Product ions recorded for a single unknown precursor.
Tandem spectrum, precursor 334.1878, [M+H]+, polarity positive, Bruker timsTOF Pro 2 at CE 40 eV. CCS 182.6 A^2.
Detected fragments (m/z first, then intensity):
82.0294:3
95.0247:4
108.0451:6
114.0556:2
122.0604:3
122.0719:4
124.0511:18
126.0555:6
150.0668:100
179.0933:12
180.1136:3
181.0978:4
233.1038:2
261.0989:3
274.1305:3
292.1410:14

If [M+H]+ is correct, the neutral compound is 334.1878 - 1.0073 = 333.1805 Da.
Accurate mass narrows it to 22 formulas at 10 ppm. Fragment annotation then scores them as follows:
C16H23N5O3 +1.3 ppm, 100%
C10H24N9O2P +4.4 ppm, 100%
C14H22F3N5O +8.6 ppm, 98%
Fragment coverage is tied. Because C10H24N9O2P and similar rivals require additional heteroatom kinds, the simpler C16H23N5O3 is chosen (+1.3 ppm; RDBE 8).
Assigned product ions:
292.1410 C13H18N5O3+, loss of propene (C3H6)
179.0933 C8H11N4O+, loss of C8H13NO2
150.0668 C7H8N3O+, loss of C9H16N2O2
126.0555 C6H8NO2+, loss of C10H16N4O
124.0511 C5H6N3O+, loss of C11H18N2O2
Bond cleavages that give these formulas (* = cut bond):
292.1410 *Oc1ccnc(N2CC(N3CC(C(=O)NC)CC3=O)C2)n1
126.0555 *CC(CC(*)=O)C(=O)NC
Conclusion: N-methyl-5-oxo-1-{1-[4-(propan-2-yloxy)pyrimidin-2-yl]azetidin-3-yl}pyrrolidine-3-carboxamide, C16H23N5O3, CNC(=O)C1CC(=O)N(C2CN(c3nccc(OC(C)C)n3)C2)C1.
